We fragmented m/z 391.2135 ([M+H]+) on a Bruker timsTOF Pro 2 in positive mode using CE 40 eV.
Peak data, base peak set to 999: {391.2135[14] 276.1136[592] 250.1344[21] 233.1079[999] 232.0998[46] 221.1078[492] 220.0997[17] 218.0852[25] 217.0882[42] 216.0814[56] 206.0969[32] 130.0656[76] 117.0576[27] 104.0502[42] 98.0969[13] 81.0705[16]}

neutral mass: 390.2056
candidate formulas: C20H27FN4O3 (-1.3 ppm), C23H26N4O2 (+1.7 ppm), C20H30ClF3N2 (+3.2 ppm), C19H34O6S (-3.6 ppm); 77 CHNOPSFCl formulas within 10 ppm
formula: C23H26N4O2
fragments: 276.1136 C17H14N3O+; 233.1079 C16H13N2+; 232.0998 C16H12N2+; 221.1078 C15H13N2+; 216.0814 C16H10N+
rdbe: 13
smiles: C1CC(NC(=O)NCc2cn(-c3ccccc3)nc2-c2ccccc2)CCC1O
